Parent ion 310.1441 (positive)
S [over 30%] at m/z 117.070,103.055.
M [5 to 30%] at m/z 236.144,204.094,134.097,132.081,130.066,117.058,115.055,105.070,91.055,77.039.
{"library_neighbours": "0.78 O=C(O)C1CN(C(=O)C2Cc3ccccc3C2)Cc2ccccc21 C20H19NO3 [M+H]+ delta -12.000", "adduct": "[M+H]+", "formula": "C19H19NO3", "smiles": "CC(CNC(=O)C1Cc2ccccc21)(C(=O)O)c1ccccc1", "instrument": "Bruker timsTOF Pro 2", "collision_energy": "40 eV", "ccs": "168.4"}
